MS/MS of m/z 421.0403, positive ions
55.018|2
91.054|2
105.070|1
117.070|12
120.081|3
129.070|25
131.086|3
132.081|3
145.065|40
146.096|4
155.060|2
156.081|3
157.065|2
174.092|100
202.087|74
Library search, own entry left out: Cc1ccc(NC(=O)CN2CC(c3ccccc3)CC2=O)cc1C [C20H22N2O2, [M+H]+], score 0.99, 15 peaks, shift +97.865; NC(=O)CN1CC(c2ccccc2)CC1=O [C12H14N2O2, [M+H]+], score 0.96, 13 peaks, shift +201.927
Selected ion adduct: [M+H]+
Top-ranked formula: C18H17IN2O2
What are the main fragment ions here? 202.087 C12H12NO2+, 174.092 C11H12NO+, 145.065 C10H9O+
Notes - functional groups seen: amide, lactam, benzene ring
Elucidated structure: O=C(CN1CC(c2ccccc2)CC1=O)Nc1ccccc1I
Instrument: Orbitrap ID-X
Which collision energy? NCE 15/20/60 merged
